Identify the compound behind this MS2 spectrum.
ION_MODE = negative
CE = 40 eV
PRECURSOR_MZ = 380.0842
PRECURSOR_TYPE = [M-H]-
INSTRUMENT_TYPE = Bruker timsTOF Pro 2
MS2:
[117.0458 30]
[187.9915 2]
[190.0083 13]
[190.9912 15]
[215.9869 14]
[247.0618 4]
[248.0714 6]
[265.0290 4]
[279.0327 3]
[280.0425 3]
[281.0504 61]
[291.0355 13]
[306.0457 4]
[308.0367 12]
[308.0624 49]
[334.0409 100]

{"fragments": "334.0409 C16H8N5O2S-; 308.0624 C15H10N5OS-; 215.9869 C9H2N3O2S-; 190.9912 C8H3N2O2S-; 117.0458 C7H5N2-", "formula": "C18H15N5O3S", "rdbe": "14", "smiles": "CCOC(=O)Nc1nc2ccc(NC(=O)c3ccnc4[nH]ccc34)cc2s1"}
